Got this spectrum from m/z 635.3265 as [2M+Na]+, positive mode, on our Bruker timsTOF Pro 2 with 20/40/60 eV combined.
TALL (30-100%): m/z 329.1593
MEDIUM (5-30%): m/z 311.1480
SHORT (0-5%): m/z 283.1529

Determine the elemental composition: C15H22N4O3. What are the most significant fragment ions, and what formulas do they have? 329.1593 C15H22N4NaO3+, 311.1480 C15H20N4NaO2+. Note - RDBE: 7. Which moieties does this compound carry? amide; lactam; alcohol; pyrazole. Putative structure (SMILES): O=C(CN1CCCCC(O)C1=O)Nc1cc2n(n1)CCCC2.
